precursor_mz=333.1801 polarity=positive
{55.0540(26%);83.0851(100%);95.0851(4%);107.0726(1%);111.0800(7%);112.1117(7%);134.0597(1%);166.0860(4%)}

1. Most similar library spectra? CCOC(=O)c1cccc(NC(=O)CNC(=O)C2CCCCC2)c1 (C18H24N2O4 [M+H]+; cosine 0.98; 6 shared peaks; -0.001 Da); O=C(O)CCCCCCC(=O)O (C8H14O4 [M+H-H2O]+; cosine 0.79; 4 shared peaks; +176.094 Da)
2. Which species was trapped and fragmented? [M+H]+
3. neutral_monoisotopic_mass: 332.1736
4. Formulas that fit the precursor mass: C13H25ClN6O2 (+0.2 ppm), C13H24F4N2O3 (+1.6 ppm), C16H26F2N2OS (-1.7 ppm), C18H24N2O4 (-2.4 ppm), C17H27F2O2P (+3.5 ppm); 17 CHNOPSFCl formulas within 5 ppm
5. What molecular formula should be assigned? C18H24N2O4
6. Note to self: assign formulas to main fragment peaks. 112.1117 C7H14N+; 83.0851 C6H11+; 55.0540 C4H7+
7. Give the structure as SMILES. COC(=O)c1ccc(NC(=O)CNC(=O)C2CCCCC2)c(C)c1
8. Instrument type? Orbitrap ID-X
9. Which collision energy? NCE 60%
